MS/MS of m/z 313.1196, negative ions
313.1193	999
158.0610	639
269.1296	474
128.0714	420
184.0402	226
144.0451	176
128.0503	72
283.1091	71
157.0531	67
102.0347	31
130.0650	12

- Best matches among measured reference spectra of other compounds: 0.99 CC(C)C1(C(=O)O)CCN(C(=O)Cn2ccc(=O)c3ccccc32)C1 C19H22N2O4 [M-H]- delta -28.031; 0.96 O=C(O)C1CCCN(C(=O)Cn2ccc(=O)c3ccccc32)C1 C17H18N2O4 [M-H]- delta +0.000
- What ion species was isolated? [M-H]-
- Which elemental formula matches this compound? C17H18N2O4
- Exercise: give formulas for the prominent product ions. 269.1296 C16H17N2O2-, 184.0402 C11H6NO2-, 158.0610 C10H8NO-, 144.0451 C9H6NO-, 128.0714 C6H10NO2-
- Degrees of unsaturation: 10
- What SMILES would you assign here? CC1(C(=O)O)CCN(C(=O)Cn2ccc(=O)c3ccccc32)C1
- Instrument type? Bruker timsTOF Pro 2
- Collision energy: 20/40/60 eV combined
- CCS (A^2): 175.4
